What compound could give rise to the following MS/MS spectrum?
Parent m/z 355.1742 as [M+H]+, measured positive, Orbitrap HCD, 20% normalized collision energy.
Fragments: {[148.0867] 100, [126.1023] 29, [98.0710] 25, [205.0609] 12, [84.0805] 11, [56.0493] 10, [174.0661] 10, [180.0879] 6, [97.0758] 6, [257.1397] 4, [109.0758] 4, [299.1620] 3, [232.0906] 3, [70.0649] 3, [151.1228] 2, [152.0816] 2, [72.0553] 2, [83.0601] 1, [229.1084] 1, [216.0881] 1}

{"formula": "C15H18N10O", "smiles": "Cc1nnnn1-c1cccc(NC(=O)NC2CCc3nnnn3CC2)c1"}
